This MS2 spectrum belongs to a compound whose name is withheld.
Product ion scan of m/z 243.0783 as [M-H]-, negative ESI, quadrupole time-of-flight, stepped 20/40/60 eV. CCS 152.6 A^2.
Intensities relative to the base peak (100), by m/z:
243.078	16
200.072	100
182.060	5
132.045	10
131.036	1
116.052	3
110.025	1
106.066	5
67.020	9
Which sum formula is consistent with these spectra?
C13H12N2O3
Key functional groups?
amide, benzene ring, furan
Putative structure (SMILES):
NC(=O)Cc1ccccc1NC(=O)c1ccoc1
